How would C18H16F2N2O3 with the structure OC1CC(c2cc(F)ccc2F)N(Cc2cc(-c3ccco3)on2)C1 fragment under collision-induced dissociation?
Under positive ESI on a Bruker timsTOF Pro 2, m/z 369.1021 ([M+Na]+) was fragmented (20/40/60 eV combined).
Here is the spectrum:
101.0199:2 127.0357:72 167.0669:30 194.0765:9 212.0891:100 369.1036:59
